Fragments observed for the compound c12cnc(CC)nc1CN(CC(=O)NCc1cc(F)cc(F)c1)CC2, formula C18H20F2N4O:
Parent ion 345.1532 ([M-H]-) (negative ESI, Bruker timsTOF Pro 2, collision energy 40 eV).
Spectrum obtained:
> 30 %	113.0209
5–30 %	184.0575 127.0365 93.0145
≤ 5 %	184.0617 155.0321 142.0483
Ion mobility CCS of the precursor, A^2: 187.7
